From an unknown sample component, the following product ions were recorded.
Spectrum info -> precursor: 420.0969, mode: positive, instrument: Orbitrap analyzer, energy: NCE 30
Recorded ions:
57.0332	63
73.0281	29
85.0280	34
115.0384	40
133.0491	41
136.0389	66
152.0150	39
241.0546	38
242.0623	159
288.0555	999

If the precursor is [M+H]+, then M = 420.0969 - 1.0073 = 419.0896 Da.
Mass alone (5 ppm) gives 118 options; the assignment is C17H17N5O6S, error -0.8 ppm, RDBE 12.
Reading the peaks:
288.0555 C12H10N5O2S+, loss of an anhydropentose (C5H8O4)
241.0546 C12H9N4S+, loss of C5H9NO6
152.0150 C5H4N4S+, loss of C12H14NO6
136.0389 C7H6NO2+, loss of C10H12N4O4S
133.0491 C5H9O4+, loss of C12H9N5O2S
115.0384 C5H7O3+, loss of C12H11N5O3S
85.0280 C4H5O2+, loss of C13H13N5O4S
57.0332 C3H5O+, loss of C14H13N5O5S
Possible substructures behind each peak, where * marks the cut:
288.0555 *n1cnc2c(SCc3ccc([N+](=O)[O-])cc3)ncnc21
241.0546 *c1ccc(CSc2ncnc3c2ncn3*)cc1
152.0150 *Sc1ncnc2c1ncn2*
136.0389 *Cc1ccc([N+](=O)[O-])cc1
Which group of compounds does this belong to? Purine nucleosides
All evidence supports C17H17N5O6S with the connectivity C1(n2cnc3c(SCc4ccc([N+](=O)[O-])cc4)ncnc32)OC(CO)C(O)C1O.
Stereoisomers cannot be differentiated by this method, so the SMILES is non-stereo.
